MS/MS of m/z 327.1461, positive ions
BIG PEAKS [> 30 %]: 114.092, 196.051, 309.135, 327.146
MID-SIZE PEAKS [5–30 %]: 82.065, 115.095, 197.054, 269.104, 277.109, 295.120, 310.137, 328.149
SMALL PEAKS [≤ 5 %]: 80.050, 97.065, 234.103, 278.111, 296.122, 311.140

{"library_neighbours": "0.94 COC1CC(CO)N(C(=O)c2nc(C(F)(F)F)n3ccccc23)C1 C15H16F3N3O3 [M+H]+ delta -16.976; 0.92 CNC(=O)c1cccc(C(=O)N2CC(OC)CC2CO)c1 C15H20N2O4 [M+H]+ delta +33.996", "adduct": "[M+H]+", "neutral_mass": "326.1379", "candidate_formulas": "C17H18N4O3 (+2.9 ppm), C9H22N6O5S (+4.9 ppm), C14H24F2O4S (+7.6 ppm), C11H23ClN4O5 (+9.6 ppm); 44 CHNOPSFCl formulas within 10 ppm", "formula": "C17H18N4O3", "fragments": "309.135 C17H17N4O2+, 196.051 C11H6N3O+, 114.092 C6H12NO+", "groups": "amide; alcohol; methoxy; nitrile; benzene ring; pyrrolidine; pyrazole", "smiles": "COC1CC(CO)N(C(=O)c2ccn(-c3cccc(C#N)c3)n2)C1", "instrument": "Bruker timsTOF Pro 2", "collision_energy": "20 eV", "ccs": "181.6"}
